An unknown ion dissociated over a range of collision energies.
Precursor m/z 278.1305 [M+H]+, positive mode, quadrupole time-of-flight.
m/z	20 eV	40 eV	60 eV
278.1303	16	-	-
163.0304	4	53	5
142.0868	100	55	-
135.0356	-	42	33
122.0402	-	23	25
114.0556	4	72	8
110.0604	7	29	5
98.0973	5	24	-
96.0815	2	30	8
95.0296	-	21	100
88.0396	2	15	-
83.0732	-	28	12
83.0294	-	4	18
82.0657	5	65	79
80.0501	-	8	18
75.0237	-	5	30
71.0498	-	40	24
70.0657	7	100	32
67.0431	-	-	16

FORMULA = C14H16FN3O2
SMILES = COC1CCN(c2nc(-c3ccc(F)cc3)no2)CC1
